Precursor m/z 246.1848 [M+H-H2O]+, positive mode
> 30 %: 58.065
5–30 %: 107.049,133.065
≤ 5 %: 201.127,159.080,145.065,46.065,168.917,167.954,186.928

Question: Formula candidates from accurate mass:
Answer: C11H26ClN5 (+1.6 ppm), C16H25NO2 (-1.7 ppm), C9H22FN7O (+4.2 ppm), C9H25N7S (-4.3 ppm)
Question: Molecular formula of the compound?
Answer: C16H25NO2
Question: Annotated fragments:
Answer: 201.127 C14H17O+; 159.080 C11H11O+; 133.065 C9H9O+; 107.049 C7H7O+; 58.065 C3H8N+
Question: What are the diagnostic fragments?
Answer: 58.065 = dimethyliminium
Question: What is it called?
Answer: Desvenlafaxine
Question: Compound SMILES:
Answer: CN(C)CC(c1ccc(O)cc1)C1(O)CCCCC1
Question: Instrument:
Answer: Orbitrap ID-X
Question: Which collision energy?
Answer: NCE 30
